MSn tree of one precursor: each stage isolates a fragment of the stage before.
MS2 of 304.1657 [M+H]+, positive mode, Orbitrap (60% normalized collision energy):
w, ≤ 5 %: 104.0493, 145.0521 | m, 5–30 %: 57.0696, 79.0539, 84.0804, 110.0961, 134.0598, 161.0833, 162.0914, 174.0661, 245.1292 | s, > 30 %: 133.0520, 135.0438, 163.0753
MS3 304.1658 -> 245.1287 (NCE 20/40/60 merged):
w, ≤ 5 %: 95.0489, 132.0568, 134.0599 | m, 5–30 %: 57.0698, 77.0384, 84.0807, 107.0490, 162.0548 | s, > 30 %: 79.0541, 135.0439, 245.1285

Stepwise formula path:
C16H22N3O3+ -(C2H5NO)-> C14H17N2O2+
1. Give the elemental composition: C16H21N3O3
2. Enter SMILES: o1nc(NC(=O)CCCC)c(-c2ccc(OCC)c(C)c2)n1
